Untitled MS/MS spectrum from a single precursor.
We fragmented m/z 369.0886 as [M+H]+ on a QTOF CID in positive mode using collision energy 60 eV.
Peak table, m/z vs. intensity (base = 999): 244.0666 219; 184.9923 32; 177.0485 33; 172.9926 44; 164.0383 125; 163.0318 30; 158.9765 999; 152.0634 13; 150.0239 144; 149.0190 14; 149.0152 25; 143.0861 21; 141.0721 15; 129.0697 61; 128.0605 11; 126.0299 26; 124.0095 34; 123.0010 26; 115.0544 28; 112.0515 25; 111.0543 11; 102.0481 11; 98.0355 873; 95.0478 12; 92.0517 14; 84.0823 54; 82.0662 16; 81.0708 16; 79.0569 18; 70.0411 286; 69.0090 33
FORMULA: C16H18Cl2N4O2
SMILES: O=C(Cn1cn[nH]c1=O)N1CCC(Cc2cc(Cl)ccc2Cl)CC1
NAME: 4-(2-{4-[(2,5-dichlorophenyl)methyl]piperidin-1-yl}-2-oxoethyl)-4,5-dihydro-1H-1,2,4-triazol-5-one
